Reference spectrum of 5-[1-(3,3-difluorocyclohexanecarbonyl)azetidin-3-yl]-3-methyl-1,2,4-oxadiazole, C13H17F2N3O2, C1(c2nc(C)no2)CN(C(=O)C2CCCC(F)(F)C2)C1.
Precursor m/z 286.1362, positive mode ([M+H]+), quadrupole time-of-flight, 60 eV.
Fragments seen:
77.0391 : 72.9 C6H5+, 79.0548 : 100.0 C6H7+, 83.0261 : 2.5, 97.0454 : 4.9, 99.0610 : 78.7 C6H8F+, 111.0557 : 25.3 C5H7N2O+
